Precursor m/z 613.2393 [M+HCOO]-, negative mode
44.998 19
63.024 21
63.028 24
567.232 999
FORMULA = C29H31F3N6O3
FRAGMENTS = 567.232 C29H30F3N6O3-
NEUTRAL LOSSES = CH2O2 (formic acid from the adduct) to 567.232
CLASS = Benzene and substituted derivatives / Benzoic acids and derivatives
SMILES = c1(C2(O)CCC(NC3CCN(C(=O)CNC(=O)c4cccc(C(F)(F)F)c4)C3)CC2)ccc(-c2ncccn2)cn1
INSTRUMENT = Orbitrap ID-X
COLLISION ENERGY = NCE 20%
